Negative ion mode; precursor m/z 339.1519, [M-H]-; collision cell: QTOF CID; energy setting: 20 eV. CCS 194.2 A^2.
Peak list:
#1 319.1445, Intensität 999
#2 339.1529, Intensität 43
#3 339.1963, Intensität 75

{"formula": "C20H21FN2O2", "fragments": "319.1445 C20H19N2O2-", "smiles": "c1(NC(C)=O)cc(C(=O)NCC2(c3ccccc3C)CC2)ccc1F"}
